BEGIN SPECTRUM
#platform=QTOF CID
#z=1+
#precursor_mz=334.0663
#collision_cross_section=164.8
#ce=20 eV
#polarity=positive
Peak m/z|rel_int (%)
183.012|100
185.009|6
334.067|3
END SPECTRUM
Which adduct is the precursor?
[M+H]+
What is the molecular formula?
C15H12FN3O3S
What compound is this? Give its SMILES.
CS(=O)(=O)c1ccccc1C(=O)Nc1nc2c(F)cccc2[nH]1
